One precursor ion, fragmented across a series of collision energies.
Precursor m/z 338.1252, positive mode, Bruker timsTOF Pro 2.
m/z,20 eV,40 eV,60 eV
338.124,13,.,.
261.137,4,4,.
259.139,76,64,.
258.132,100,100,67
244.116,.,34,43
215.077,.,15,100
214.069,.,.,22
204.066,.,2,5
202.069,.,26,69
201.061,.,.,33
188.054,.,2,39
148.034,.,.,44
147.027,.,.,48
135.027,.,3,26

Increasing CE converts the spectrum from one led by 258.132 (C16H20NS+) to one led by 215.077 (C13H13NS+).
ADDUCT: [M+H]+
FRAGMENTS: 259.139 C16H21NS+, 258.132 C16H20NS+, 244.116 C15H18NS+, 215.077 C13H13NS+, 214.069 C13H12NS+, 202.069 C12H12NS+, 201.061 C12H11NS+
FORMULA: C17H23NO2S2
SMILES: CC(C)Cc1ccc(-c2csc(C(C)(C)S(C)(=O)=O)n2)cc1
